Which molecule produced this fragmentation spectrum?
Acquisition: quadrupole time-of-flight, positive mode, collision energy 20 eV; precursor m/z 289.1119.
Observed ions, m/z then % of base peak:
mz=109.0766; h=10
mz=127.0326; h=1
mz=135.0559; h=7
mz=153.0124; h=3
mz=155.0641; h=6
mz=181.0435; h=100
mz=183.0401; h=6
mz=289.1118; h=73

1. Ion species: [M+H]+
2. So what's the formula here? C14H16N4OS
3. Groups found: urea, thioether, pyridine
4. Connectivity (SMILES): c1(CNC(=O)Nc2ccc(SCC)nc2)ccncc1
5. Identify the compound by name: 3-[6-(ethylsulfanyl)pyridin-3-yl]-1-[(pyridin-4-yl)methyl]urea
